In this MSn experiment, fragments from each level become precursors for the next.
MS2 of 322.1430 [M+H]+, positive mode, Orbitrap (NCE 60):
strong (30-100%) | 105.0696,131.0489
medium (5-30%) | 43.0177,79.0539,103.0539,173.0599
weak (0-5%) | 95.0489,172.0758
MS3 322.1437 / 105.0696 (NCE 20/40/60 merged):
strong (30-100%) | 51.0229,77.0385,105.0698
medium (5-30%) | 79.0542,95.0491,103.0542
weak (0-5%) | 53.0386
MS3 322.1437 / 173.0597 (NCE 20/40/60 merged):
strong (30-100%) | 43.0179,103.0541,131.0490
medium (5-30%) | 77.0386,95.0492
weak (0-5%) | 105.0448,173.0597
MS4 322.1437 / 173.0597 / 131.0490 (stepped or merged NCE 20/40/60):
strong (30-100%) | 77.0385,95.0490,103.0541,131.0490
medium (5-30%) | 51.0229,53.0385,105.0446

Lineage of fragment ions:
C20H20NO3+, minus C12H11NO3 gives C8H9+
C20H20NO3+, minus C9H11NO gives C11H9O2+, minus C2H2O gives C9H7O+
1. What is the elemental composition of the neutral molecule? C20H19NO3
2. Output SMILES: CC(=O)C1=C(O)C(=O)N(C(C)c2ccccc2)C1c1ccccc1
